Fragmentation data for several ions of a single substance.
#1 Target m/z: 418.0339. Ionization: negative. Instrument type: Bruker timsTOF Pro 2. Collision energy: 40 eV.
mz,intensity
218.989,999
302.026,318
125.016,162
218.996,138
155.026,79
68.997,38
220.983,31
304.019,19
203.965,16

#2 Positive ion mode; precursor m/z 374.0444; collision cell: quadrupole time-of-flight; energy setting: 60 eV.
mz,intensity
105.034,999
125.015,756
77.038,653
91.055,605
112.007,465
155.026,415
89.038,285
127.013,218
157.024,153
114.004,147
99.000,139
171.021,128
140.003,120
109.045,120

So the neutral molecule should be 373.0357 from 418.0339 as [M+HCOO]-; 373.0371 from 374.0444 as [M+H]+.
Anyone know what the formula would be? C13H15ClF3NO4S. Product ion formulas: from the [M+HCOO]- precursor, 302.026 C12H13ClNO4S-; 218.989 C8H8ClO3S-; 155.026 C8H8ClO-; 125.016 C7H6Cl-; 68.997 CF3-. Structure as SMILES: c1(C)cc(OC)c(Cl)cc1S(=O)(=O)N1CCC(O)(C(F)(F)F)C1.
